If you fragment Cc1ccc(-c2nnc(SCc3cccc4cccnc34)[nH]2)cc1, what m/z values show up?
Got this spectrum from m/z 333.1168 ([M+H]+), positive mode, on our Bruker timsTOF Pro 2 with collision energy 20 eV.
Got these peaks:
333.1180 100
142.0657 95
126.0914 11
174.0379 6
CCS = 177.9
